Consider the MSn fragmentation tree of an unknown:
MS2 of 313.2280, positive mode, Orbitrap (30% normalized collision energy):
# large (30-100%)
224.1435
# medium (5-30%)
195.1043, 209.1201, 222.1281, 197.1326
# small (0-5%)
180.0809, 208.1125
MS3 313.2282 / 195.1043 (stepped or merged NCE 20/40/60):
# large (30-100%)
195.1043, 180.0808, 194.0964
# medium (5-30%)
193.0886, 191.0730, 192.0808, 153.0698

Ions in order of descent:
C20H29N2O+, minus C6H16NO gives C14H13N+
What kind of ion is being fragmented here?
[M+H]+
Predicted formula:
C20H28N2O
Any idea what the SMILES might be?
CCc1cccc(CC)c1C(OCCN(C)C)c1ccncc1
